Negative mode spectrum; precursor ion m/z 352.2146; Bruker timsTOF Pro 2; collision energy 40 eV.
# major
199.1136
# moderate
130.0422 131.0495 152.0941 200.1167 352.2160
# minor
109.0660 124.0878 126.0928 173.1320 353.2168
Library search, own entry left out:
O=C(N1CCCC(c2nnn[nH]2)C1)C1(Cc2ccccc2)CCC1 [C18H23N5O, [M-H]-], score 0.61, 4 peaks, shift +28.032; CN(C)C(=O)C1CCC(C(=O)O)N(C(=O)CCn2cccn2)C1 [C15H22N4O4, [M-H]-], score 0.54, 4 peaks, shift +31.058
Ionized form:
[M-H]-
Formula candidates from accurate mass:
C20H27N5O (+0.9 ppm), C17H33F2NO2S (+5.3 ppm), C13H32N5O4P (+7.6 ppm), C17H31N5OS (-8.6 ppm); 23 CHNOPSFCl formulas within 10 ppm
What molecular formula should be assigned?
C20H27N5O
Assign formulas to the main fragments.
199.1136 C14H15O-, 152.0941 C6H10N5-, 131.0495 C9H7O-, 109.0660 C7H9O-
Which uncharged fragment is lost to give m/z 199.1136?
C6H11N5
Rings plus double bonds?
10
Structural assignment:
Cc1ccccc1C(C(=O)N1CCC(c2nn[nH]n2)CC1)C1CCCC1
